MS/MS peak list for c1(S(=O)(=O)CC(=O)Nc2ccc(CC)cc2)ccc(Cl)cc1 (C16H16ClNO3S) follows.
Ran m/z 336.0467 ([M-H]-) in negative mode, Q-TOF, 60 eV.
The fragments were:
abundant, over 30%: m/z 63.9610 [O2S-]	78.9851 [CH3O2S-]	103.9566 [C2O3S-]	120.0821 [C8H10N-]	141.9647 [C6H3ClS-]	214.9556
less abundant, 5 to 30%: m/z 126.9958	127.0000	150.9955	169.9604 [C7H3ClOS-]	173.9552 [C6H3ClO2S-]	197.9551 [C8H3ClO2S-]
low abundance, up to 5%: m/z 166.9896	166.9955
